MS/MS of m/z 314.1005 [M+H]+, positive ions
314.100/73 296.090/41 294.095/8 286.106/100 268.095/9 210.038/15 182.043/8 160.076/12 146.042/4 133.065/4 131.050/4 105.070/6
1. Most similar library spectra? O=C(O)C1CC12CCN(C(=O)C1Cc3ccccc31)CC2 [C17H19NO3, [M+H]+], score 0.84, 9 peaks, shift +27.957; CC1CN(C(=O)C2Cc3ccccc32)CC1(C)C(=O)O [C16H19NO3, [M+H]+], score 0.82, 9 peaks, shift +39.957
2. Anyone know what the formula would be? C15H14F3NO3
3. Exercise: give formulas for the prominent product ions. 296.090 C15H13F3NO2+; 294.095 C15H14F2NO3+; 286.106 C14H15F3NO2+; 268.095 C14H13F3NO+; 210.038 C7H7F3NO3+; 182.043 C6H7F3NO2+; 146.042 C6H6F2NO+; 105.070 C8H9+
4. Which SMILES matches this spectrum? O=C(C1Cc2ccccc21)N1CCC(C(=O)O)(C(F)(F)F)C1
5. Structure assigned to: 1-{bicyclo[4.2.0]octa-1,3,5-triene-7-carbonyl}-3-(trifluoromethyl)pyrrolidine-3-carboxylic acid
6. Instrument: Bruker timsTOF Pro 2
7. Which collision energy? 20 eV
8. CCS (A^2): 164.9
